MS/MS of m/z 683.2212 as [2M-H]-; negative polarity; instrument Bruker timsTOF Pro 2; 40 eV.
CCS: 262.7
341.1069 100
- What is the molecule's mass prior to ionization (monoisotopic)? 342.1150
- Which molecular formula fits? C17H18N4O2S
